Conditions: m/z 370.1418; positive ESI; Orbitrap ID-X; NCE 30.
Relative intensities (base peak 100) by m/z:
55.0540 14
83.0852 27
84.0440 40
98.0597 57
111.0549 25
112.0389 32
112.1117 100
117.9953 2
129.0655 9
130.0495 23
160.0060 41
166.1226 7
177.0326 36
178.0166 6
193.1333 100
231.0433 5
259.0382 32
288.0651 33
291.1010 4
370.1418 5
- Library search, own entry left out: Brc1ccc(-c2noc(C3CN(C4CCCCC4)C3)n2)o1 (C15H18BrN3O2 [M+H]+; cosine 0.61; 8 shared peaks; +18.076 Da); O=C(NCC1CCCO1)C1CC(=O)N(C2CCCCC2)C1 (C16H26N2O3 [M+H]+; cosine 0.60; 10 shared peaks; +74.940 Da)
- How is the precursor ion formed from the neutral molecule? [M+H]+
- Proposed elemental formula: C16H23N3O5S
- Elemental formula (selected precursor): C16H24N3O5S+
- IHD? 7
- Structural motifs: amide, lactam, sulfonamide
- Suggested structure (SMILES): Cc1noc(C)c1S(=O)(=O)NC(=O)C1CC(=O)N(C2CCCCC2)C1
